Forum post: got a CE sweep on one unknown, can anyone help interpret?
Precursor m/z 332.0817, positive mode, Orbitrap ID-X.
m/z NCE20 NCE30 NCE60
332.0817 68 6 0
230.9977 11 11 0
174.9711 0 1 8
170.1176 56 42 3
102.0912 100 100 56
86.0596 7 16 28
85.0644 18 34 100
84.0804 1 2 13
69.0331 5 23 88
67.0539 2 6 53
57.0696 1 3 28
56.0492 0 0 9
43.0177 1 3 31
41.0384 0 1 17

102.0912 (C5H12NO+) is most intense at low collision energy but is overtaken by 85.0644 (C5H9O+) at high collision energy.
{"adduct": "[M+H]+", "fragments": "230.9977 C10H9Cl2O2+, 170.1176 C9H16NO2+, 102.0912 C5H12NO+, 86.0596 C4H8NO+, 85.0644 C5H9O+, 84.0804 C5H10N+, 69.0331 C4H5O+, 67.0539 C5H7+", "formula": "C15H19Cl2NO3", "smiles": "O=C(CCCOc1ccc(Cl)cc1Cl)NCC1CCCO1"}
